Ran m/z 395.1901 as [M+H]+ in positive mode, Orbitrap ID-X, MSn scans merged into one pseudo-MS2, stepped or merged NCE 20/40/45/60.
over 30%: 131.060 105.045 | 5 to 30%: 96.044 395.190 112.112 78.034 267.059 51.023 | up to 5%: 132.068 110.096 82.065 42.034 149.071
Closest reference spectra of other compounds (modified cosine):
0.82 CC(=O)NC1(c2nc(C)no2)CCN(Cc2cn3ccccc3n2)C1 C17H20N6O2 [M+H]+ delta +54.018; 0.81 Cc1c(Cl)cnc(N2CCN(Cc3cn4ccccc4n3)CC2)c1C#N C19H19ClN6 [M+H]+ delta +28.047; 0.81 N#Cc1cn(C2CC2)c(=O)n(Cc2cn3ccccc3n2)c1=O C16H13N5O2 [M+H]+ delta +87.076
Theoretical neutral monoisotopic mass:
394.1827
Top-ranked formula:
C22H26N4OS
Which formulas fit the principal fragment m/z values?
267.059 C15H11N2OS+; 132.068 C8H8N2+; 131.060 C8H7N2+; 112.112 C7H14N+; 96.044 C5H6NO+; 78.034 C5H4N+; 51.023 C4H3+
Molecular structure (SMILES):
CN1CCC(CNC(=O)c2ccccc2SCc2cn3ccccc3n2)CC1
